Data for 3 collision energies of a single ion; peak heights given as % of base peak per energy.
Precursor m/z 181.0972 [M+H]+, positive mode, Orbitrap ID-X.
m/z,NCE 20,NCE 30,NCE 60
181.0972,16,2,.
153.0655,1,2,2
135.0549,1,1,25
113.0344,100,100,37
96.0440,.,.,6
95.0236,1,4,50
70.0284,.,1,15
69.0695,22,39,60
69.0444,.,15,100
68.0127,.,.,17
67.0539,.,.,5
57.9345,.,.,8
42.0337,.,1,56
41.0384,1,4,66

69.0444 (C3H5N2+) becomes the base peak at high energy, while 113.0344 (C4H5N2O2+) holds that role at low energy.
- Product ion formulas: 135.0549 C7H7N2O+; 113.0344 C4H5N2O2+; 95.0236 C4H3N2O+; 69.0695 C5H9+; 69.0444 C3H5N2+; 41.0384 C3H5+
- Assigned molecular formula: C9H12N2O2
- What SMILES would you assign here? O=C(O)c1cnn(C2CCCC2)c1
